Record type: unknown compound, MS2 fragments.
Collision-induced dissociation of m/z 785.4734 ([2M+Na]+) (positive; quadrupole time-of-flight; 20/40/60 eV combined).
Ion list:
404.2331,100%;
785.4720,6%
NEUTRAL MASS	381.2416
PRECURSOR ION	C46H62N6NaO4+
FORMULA	C23H31N3O2
RDBE	10
GROUPS	amide; benzene ring; pyrrolidine; pyrimidine
SMILES	O=C(CCc1nc2ccccc2c(=O)[nH]1)N1CCCC1CCC1CCCCC1
